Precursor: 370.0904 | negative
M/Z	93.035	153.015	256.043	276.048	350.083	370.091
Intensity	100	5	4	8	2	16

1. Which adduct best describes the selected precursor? [M-H]-
2. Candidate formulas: C20H15F2NO4 (+2.1 ppm), C10H19F2N7O2S2 (-8.9 ppm), C12H17N7O5S (-9.5 ppm); 120 CHNOPSFCl formulas within 10 ppm
3. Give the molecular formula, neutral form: C20H15F2NO4
4. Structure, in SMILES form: O=C(NC1COc2cc(F)cc(F)c21)c1occc1COc1ccccc1
5. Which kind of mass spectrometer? Bruker timsTOF Pro 2
6. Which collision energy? stepped 20/40/60 eV
7. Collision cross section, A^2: 183.6
